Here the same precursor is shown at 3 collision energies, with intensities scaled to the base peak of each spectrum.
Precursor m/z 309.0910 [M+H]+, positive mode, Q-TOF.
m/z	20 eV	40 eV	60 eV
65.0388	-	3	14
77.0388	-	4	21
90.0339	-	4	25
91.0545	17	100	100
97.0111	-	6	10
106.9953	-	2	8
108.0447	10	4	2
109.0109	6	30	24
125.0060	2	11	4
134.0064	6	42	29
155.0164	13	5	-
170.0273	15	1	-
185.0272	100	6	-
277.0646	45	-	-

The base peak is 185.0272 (C8H9O3S+) when the collision energy is low and 91.0545 (C7H7+) when it is high.
Main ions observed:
277.0646 C13H13N2O3S+; 185.0272 C8H9O3S+; 170.0273 C7H8NO2S+; 155.0164 C7H7O2S+; 125.0060 C6H5OS+; 109.0109 C6H5S+; 97.0111 C5H5S+; 91.0545 C7H7+
What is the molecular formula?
C14H16N2O4S
Annotated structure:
COCc1ccccc1S(=O)(=O)Nc1nocc1C1CC1
